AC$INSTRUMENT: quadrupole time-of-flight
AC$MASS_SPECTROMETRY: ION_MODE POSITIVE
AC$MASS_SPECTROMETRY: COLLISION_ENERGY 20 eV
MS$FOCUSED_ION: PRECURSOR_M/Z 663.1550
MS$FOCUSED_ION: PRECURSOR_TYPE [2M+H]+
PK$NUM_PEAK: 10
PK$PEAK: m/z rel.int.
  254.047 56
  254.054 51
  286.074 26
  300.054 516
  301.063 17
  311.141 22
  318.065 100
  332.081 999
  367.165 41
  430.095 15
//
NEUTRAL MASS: 331.0726
FORMULA: C13H17NO7S
SMILES: COC(=O)c1cccc(S(=O)(=O)NCC(C)(O)C(=O)O)c1C
